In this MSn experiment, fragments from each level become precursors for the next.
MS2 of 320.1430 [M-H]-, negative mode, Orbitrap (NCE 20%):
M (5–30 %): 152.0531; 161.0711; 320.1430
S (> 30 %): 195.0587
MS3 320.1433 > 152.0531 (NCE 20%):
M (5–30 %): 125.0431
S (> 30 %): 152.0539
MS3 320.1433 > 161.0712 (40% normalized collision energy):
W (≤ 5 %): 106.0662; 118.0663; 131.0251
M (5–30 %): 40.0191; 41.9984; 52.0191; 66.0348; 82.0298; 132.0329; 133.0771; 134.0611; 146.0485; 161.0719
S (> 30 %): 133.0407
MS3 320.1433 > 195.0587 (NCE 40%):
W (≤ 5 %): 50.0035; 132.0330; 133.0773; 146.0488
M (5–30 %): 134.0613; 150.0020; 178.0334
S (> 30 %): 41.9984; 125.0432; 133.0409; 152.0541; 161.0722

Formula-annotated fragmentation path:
C16H22N3O2S- -(C8H12N2O2)-> C8H10NS-
C16H22N3O2S- -(C7H11NO)-> C9H11N2OS-
Neutral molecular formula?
C16H23N3O2S
Structure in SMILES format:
NC(=O)c1c(NC(=O)NC2CCCCC2)sc2c1CCCC2
